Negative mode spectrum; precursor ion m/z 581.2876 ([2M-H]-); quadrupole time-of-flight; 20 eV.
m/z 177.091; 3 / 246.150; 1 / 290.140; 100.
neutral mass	291.1471
formula	C16H21NO4
fragments	290.140 C16H20NO4-
rdbe	7
smiles	Cc1ccc(CCC(=O)N2CCOCC2C(=O)O)c(C)c1
